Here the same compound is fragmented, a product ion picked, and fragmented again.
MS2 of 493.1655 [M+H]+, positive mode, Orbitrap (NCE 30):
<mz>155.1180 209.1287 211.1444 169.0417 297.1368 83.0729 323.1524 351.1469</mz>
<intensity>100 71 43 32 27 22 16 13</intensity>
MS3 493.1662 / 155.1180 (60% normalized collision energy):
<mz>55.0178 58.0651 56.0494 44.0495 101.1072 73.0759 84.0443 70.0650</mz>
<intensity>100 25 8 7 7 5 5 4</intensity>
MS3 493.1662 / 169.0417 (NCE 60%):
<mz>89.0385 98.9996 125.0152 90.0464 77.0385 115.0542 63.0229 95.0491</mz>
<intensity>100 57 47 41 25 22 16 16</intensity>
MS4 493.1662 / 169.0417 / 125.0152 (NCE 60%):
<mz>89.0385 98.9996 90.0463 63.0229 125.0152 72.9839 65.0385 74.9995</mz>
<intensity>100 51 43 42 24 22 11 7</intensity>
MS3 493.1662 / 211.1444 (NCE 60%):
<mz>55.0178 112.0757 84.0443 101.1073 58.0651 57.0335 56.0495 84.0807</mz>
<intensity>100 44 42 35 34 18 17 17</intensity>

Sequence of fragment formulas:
C25H31Cl2N2O4+, minus C17H16Cl2O3 gives C8H15N2O+
C25H31Cl2N2O4+, minus C16H21ClN2O3 gives C9H10ClO+, minus C2H4O gives C7H6Cl+
C25H31Cl2N2O4+, minus C14H12Cl2O2 gives C11H19N2O2+
- Chemical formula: C25H30Cl2N2O4
- Elucidated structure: C(=O)(C(C)Oc1ccc(Cl)cc1C)N1CCCN(C(=O)C(C)Oc2ccc(Cl)cc2C)CC1
